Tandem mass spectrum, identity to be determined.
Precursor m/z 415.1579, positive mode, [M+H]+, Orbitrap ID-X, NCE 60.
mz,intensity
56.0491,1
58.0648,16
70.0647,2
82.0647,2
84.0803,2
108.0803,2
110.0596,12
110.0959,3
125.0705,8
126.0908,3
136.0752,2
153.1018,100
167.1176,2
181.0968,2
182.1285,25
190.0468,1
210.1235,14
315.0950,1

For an [M+H]+ ion, the uncharged species has mass 415.1579 - 1.0073 = 414.1506 Da.
Mass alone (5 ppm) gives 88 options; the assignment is C18H21F3N4O4, error -2.1 ppm, RDBE 9.
Reading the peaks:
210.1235 C10H16N3O2+, loss of C8H6F3NO2
182.1285 C9H16N3O+, loss of C9H6F3NO3
153.1018 C8H13N2O+, loss of C10H9F3N2O3
110.0596 C6H8NO+, loss of C12H14F3N3O3
58.0648 C3H8N+, loss of C15H14F3N3O4
Correct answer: C1CC2(CCN1CC)NC(=O)N(CC(=O)Nc1ccc(OC(F)(F)F)cc1)C2=O with formula C18H21F3N4O4
